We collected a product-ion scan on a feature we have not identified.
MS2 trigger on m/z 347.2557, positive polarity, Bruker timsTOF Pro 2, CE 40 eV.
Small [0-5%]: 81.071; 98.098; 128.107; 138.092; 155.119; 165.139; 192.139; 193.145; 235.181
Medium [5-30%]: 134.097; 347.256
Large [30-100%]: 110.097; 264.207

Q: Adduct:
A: [M+H]+
Q: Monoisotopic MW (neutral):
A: 346.2481
Q: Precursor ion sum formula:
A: C18H31N6O+
Q: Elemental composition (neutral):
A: C18H30N6O
Q: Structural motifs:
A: amide; tertiary amine; piperidine; pyrrolidine
Q: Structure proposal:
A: CC1CCC(NC(=O)C23CCCN(CC2)C3)CN1Cc1cnnn1C
